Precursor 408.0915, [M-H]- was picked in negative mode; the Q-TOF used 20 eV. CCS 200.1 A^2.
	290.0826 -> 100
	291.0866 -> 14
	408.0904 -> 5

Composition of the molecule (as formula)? C22H19NO5S
Q: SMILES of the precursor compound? Cc1ccc(C2c3c(oc4ccccc4c3=O)C(=O)N2C2CCS(=O)(=O)C2)cc1
What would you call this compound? 2-(1,1-dioxo-1lambda6-thiolan-3-yl)-1-(4-methylphenyl)-1H,2H,3H,9H-chromeno[2,3-c]pyrrole-3,9-dione
